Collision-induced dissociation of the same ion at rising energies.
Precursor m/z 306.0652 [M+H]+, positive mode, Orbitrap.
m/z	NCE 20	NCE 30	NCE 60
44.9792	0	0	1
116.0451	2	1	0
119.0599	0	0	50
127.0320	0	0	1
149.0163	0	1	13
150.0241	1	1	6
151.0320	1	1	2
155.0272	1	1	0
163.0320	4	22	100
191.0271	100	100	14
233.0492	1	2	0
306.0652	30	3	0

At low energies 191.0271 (C9H7N2OS+) dominates the spectrum; 163.0320 (C8H7N2S+) does so at high energies.
Fragment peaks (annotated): 191.0271 C9H7N2OS+, 163.0320 C8H7N2S+, 149.0163 C7H5N2S+, 119.0599 C7H7N2+
Molecular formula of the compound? C12H11N5O3S
Structure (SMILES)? COc1nonc1NC(=O)CSc1nc2ccccc2[nH]1
